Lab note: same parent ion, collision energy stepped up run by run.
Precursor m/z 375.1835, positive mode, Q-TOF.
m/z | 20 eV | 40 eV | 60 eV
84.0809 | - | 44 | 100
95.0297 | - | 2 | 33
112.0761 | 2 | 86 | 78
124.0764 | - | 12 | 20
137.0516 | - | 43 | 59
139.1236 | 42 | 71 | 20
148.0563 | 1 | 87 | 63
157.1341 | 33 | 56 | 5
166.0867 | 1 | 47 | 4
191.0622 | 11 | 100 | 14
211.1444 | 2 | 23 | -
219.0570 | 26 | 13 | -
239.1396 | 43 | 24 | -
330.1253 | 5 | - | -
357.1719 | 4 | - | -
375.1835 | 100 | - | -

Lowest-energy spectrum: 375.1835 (C19H24FN4O3+) on top. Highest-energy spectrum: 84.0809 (C5H10N+) on top.
Question: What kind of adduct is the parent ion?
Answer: [M+H]+
Question: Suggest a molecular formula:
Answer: C19H23FN4O3
Question: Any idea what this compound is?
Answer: N-ethyl-1-{3-[3-(4-fluorophenyl)-1,2,4-oxadiazol-5-yl]propanoyl}piperidine-3-carboxamide
Question: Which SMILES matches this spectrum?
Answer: CCNC(=O)C1CCCN(C(=O)CCc2nc(-c3ccc(F)cc3)no2)C1
